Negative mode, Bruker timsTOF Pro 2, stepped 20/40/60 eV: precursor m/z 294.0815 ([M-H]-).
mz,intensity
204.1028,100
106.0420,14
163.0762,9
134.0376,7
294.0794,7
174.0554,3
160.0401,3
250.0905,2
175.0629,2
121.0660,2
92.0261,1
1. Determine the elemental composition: C14H17NO4S
2. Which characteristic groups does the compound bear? carboxylic acid, amide, thioether, benzene ring
3. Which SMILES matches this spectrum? CCOc1ccc(C(=O)NC2(C(=O)O)CCSC2)cc1
4. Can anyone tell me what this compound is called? 3-(4-ethoxybenzamido)thiolane-3-carboxylic acid
